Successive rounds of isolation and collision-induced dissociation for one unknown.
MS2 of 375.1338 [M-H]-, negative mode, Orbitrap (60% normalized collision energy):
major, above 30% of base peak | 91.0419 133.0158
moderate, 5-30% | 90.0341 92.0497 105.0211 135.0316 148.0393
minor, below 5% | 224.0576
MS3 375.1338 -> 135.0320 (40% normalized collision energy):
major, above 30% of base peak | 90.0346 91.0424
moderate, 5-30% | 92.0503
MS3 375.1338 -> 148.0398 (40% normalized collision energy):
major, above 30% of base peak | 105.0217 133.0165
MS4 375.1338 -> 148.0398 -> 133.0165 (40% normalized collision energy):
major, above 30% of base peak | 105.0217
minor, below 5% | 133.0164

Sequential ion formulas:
C22H19N2O4- -(C15H14NO2)-> C7H5NO2-
C22H19N2O4- -(C14H13NO2)-> C8H6NO2- -(CH3)-> C7H3NO2-
FORMULA	C22H20N2O4
SMILES	COc1cccc(C=NNc2ccccc2C(=O)O)c1OCc1ccccc1
